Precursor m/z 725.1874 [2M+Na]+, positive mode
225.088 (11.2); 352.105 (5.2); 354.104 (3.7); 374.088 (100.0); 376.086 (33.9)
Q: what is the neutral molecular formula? C16H18ClN3O4. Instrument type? Bruker timsTOF Pro 2. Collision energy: 40 eV. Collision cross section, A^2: 251.6.
